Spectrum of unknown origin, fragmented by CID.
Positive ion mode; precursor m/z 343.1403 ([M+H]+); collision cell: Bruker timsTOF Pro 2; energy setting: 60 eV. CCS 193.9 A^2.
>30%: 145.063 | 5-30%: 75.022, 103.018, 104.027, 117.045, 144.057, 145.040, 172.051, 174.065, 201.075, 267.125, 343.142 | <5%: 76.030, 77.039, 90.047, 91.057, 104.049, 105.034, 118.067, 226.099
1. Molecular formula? C17H18N4O4
2. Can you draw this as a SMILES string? O=C(c1ccc(-n2cnnc2)cc1)N1CC2COCCC2(C(=O)O)C1
